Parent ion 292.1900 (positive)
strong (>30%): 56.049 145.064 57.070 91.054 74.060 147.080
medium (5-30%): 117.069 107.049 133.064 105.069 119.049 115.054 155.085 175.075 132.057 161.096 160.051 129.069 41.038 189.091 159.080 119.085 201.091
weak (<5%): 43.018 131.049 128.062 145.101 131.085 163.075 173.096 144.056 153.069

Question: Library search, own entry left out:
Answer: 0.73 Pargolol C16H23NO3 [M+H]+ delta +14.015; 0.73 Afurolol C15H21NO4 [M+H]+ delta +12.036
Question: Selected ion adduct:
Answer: [M+H]+
Question: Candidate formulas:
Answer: C12H26ClN5O (+0.5 ppm), C15H27F2NS (-1.7 ppm), C17H25NO3 (-2.5 ppm); 6 CHNOPSFCl formulas within 5 ppm
Question: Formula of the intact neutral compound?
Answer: C17H25NO3
Question: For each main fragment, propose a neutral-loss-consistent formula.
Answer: 147.080 C10H11O+; 145.064 C10H9O+; 117.069 C9H9+; 107.049 C7H7O+; 91.054 C7H7+; 74.060 C3H8NO+; 57.070 C4H9+; 56.049 C3H6N+
Question: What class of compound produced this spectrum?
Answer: Benzenoids / Tetralins
Question: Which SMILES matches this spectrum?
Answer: CC(C)(C)NCC(O)COc1cccc2c1CCCC2=O
Question: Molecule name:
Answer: Levobunolol
Question: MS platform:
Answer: Orbitrap ID-X
Question: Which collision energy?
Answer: NCE 60%
